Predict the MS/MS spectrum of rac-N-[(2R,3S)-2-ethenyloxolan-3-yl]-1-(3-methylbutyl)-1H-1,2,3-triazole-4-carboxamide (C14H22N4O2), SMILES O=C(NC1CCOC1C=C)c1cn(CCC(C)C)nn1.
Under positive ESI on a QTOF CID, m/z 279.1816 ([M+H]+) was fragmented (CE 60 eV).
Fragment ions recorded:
data = [(67.054, 16.9, "C5H7+"), (68.013, 13.2, "C3H2NO+"), (71.086, 15.4, "C5H11+"), (77.039, 100.0, "C6H5+"), (78.035, 9.0, "C5H4N+"), (79.055, 48.0, "C6H7+"), (80.050, 56.0, "C5H6N+"), (81.057, 31.3, "C5H7N+"), (82.029, 11.2, "C4H4NO+"), (82.065, 11.6, "C5H8N+"), (91.055, 24.8), (93.058, 30.2, "C6H7N+"), (94.066, 33.4, "C6H8N+"), (96.082, 15.9, "C6H10N+"), (97.065, 8.9, "C6H9O+"), (106.066, 22.8, "C7H8N+"), (107.060, 9.2, "C6H7N2+"), (117.059, 15.6), (118.066, 8.9), (133.076, 16.1)]
CCS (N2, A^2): 170.9
